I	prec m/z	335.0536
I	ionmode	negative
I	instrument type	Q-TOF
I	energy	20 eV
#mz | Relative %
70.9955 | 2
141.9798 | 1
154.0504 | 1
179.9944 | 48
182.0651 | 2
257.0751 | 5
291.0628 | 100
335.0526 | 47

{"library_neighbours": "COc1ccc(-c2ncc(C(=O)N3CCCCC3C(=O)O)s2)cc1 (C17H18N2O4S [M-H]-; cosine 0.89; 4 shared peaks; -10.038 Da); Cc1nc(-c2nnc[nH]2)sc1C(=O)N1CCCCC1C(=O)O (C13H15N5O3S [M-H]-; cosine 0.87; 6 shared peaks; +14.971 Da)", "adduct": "[M-H]-", "neutral_mass": "336.0602", "formula": "C15H16N2O3S2", "name": "1-[4-methyl-2-(thiophen-2-yl)-1,3-thiazole-5-carbonyl]piperidine-2-carboxylic acid", "smiles": "Cc1nc(-c2cccs2)sc1C(=O)N1CCCCC1C(=O)O"}
